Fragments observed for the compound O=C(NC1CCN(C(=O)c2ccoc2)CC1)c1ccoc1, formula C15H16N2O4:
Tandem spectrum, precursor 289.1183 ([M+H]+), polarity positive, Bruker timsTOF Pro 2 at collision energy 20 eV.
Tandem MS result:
84.081 (22), 95.013 (100), 124.040 (4), 177.103 (18), 178.087 (63), 289.119 (71)
